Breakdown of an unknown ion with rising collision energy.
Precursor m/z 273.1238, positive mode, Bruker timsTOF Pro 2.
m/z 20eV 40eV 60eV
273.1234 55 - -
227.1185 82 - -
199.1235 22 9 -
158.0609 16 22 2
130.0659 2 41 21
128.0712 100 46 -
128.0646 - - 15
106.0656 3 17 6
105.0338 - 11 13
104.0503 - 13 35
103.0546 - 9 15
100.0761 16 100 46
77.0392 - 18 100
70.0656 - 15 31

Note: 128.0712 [C6H10NO2+] is the top peak at low CE, replaced by 77.0392 [C6H5+] once the energy is high.
Q: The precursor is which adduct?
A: [M+H]+
Q: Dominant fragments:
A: 227.1185 C14H15N2O+, 199.1235 C13H15N2+, 158.0609 C10H8NO+, 130.0659 C9H8N+, 128.0712 C6H10NO2+, 100.0761 C5H10NO+, 77.0392 C6H5+, 70.0656 C4H8N+
Q: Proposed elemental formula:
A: C15H16N2O3
Q: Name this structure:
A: (2R)-1-[(3-phenyl-1,2-oxazol-5-yl)methyl]pyrrolidine-2-carboxylic acid
Q: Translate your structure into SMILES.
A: n1oc(CN2CCCC2C(=O)O)cc1-c1ccccc1
